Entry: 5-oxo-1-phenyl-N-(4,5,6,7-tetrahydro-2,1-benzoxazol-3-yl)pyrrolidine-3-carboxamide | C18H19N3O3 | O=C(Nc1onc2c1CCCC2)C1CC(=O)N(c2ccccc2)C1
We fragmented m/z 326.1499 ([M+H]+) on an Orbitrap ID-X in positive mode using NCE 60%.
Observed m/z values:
Ion m/z	int	Annotation
67.054	115
79.054	122	C6H7+
81.033	76	C5H5O+
94.065	206	C6H8N+
95.049	99
96.080	213	C6H10N+
106.065	999	C7H8N+
122.060	158	C7H8NO+
139.086	140	C7H11N2O+
140.070	84
160.075	82	C10H10NO+
193.097	67	C10H13N2O2+
